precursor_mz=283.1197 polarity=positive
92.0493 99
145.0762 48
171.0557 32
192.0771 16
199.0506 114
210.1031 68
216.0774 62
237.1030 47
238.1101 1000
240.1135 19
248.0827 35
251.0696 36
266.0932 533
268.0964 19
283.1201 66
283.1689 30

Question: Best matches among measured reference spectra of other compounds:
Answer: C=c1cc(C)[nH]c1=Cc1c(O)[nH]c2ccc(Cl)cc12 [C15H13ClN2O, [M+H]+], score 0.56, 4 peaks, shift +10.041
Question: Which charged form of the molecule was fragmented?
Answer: [M+H]+
Question: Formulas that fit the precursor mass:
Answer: C8H14N10S (+0.2 ppm), C9H20Cl2N6 (-0.8 ppm), C12H15FN4O3 (-1.4 ppm), C15H14N4O2 (+2.7 ppm), C7H15F5N4O2 (+3.2 ppm); 14 CHNOPSFCl formulas within 5 ppm
Question: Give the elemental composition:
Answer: C15H14N4O2
Question: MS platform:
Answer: Orbitrap ID-X
Question: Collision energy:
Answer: 30% (normalized)
